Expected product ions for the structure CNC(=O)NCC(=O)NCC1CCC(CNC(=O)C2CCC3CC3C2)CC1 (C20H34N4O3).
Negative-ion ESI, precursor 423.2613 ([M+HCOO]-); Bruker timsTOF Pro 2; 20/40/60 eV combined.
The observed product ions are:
138.092  75 (C8H12NO-)
181.135  20 (C10H17N2O-)
246.187  32 (C16H24NO-)
320.236  999 (C18H30N3O2-)
346.215  122 (C19H28N3O3-)
377.257  932 (C20H33N4O3-)
423.263  855
CCS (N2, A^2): 204.8
